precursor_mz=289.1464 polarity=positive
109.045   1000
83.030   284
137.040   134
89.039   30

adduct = [M+H]+
candidate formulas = C17H21ClN2 (-0.7 ppm), C15H17FN4O (+1.7 ppm), C8H22FN4O4P (+9.9 ppm); 23 CHNOPSFCl formulas within 10 ppm
formula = C15H17FN4O
precursor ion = C15H18FN4O+
diagnostic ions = 109.045 = fluorobenzyl
groups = amide; benzene ring; piperidine; aryl fluoride
smiles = Cc1cc(F)ccc1C(=O)N1CCCCC1c1nc[nH]n1
name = 1-(4-fluoro-2-methylbenzoyl)-2-(1H-1,2,4-triazol-3-yl)piperidine
instrument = Bruker timsTOF Pro 2
collision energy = 60 eV
ccs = 163.9
